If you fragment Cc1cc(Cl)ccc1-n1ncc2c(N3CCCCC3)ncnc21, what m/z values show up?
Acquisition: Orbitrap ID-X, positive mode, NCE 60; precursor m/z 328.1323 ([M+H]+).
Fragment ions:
strong (>30%): 328.1321 [C17H19ClN5+] 272.0697 [C13H11ClN5+]
medium (5-30%): 245.0588 [C12H10ClN4+] 69.0698 [C5H9+] 260.0696 [C12H11ClN5+] 298.0852 [C15H13ClN5+] 125.0152 [C7H6Cl+] 236.0931 [C13H10N5+] 326.1164 111.0916 84.0807 [C5H10N+] 218.0479
